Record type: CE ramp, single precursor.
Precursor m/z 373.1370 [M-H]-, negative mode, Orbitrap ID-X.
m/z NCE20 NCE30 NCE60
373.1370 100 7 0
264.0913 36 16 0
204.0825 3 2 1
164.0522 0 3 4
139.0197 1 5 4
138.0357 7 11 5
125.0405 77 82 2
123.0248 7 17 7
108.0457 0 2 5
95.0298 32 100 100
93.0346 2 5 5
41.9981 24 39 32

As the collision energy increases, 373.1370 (C20H19F2N2O3-) gives way to 95.0298 (C6H4F-) as the dominant ion.
Question: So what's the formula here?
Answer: C20H20F2N2O3
Question: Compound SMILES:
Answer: O=C(NOCc1ccc(F)cc1)C1CCCN(C(=O)c2ccc(F)cc2)C1
